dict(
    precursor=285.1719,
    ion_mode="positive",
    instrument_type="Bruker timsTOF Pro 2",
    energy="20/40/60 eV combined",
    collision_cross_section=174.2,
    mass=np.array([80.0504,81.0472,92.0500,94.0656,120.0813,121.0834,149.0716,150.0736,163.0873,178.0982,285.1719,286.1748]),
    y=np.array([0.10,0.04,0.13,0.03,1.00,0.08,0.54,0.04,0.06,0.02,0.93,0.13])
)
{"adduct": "[M+H]+", "formula": "C16H20N4O", "name": "5-cyclopropyl-1-methyl-N-[2-(3-methylpyridin-2-yl)ethyl]-1H-pyrazole-3-carboxamide", "smiles": "c1c(C(=O)NCCc2ncccc2C)nn(C)c1C1CC1"}
